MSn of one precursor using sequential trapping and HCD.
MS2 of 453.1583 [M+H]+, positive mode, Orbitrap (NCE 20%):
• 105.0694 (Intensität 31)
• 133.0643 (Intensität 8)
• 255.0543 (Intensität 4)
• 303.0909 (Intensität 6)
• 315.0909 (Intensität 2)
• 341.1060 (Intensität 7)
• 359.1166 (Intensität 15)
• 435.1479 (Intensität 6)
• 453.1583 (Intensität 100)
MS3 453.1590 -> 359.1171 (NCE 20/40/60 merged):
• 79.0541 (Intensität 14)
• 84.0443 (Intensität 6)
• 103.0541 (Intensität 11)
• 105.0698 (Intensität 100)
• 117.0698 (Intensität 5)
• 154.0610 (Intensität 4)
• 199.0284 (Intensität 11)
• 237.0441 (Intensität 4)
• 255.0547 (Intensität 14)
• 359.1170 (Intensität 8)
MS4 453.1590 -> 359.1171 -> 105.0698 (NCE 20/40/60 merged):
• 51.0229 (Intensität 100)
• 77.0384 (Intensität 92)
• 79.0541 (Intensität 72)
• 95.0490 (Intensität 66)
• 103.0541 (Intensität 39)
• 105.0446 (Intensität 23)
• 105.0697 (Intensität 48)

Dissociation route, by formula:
C23H25N4O4S+ -(C6H6O)-> C17H19N4O3S+ -(C9H10N4O3S)-> C8H9+
Q: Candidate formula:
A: C23H24N4O4S
Q: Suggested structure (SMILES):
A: S(CCc1ccccc1)c1nc2c(c(=O)[nH]c(=O)n2C)n1CC(O)COc1ccccc1
